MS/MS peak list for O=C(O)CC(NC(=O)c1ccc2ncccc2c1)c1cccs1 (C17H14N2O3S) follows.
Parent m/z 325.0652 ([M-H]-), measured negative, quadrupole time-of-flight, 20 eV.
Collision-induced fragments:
**Large (over 30%)** 171.056 [C10H7N2O-]	325.066 [C17H13N2O3S-]
**Medium (5 to 30%)** 153.001 [C7H5O2S-]	281.076 [C16H13N2OS-]
Collision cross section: 180.5
